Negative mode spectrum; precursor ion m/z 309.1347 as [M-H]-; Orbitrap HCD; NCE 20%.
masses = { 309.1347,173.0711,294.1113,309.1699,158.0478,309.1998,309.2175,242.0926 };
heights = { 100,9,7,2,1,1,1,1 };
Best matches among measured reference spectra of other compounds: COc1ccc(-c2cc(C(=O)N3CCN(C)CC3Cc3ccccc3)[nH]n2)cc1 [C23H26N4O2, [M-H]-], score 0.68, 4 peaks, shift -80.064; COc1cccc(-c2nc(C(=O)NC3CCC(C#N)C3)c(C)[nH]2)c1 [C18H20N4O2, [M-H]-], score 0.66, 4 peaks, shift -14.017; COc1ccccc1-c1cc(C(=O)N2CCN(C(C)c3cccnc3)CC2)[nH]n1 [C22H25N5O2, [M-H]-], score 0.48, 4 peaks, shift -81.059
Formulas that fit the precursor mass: C12H19ClN8 (-0.5 ppm), C17H26OS2 (-1.7 ppm), C17H18N4O2 (-3.2 ppm), C11H23ClN4O4 (+3.8 ppm), C10H23N4O5P (+4.4 ppm); 17 CHNOPSFCl formulas within 5 ppm
Best-fit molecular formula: C17H18N4O2
Give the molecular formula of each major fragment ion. 294.1113 C16H14N4O2-; 173.0711 C10H9N2O-
Output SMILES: COc1ccc(-c2[nH]ncc2C(=O)NCCn2cccc2)cc1
